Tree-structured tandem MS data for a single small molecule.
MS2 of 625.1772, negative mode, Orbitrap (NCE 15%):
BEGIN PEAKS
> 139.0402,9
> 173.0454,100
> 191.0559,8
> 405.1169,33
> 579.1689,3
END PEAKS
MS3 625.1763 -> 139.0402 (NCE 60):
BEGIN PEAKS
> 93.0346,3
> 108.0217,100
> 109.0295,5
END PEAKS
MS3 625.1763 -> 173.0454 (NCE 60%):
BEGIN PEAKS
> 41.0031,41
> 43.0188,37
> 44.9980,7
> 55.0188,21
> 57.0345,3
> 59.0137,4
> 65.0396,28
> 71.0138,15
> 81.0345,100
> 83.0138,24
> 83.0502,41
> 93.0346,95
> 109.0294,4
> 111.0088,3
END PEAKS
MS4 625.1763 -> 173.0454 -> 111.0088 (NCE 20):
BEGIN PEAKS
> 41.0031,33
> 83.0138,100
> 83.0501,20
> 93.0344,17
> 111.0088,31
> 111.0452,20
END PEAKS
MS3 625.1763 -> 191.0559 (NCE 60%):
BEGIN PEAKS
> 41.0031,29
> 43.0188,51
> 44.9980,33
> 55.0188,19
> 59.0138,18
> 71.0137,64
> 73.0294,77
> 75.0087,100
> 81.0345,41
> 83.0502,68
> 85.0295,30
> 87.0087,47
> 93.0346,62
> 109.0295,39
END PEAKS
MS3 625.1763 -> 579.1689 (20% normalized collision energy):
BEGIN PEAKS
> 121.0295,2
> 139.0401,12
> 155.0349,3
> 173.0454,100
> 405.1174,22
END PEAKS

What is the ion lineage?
C28H33O16- -(C21H26O13)-> C7H7O3-
C28H33O16- -(C21H24O11)-> C7H9O5- -(C2H6O2)-> C5H3O3-
C28H33O16- -(C21H22O10)-> C7H11O6-
C28H33O16- -(CH2O2)-> C27H31O14-
Adduct	[M+HCOO]-
Formula	C27H32O14
Class	Carbohydrates and carbohydrate conjugates
Smiles	O=C(OCC1OC(Oc2ccc(O)cc2COC(=O)C2(O)C(O)CCC(O)C2O)C(O)C(O)C1O)c1ccccc1
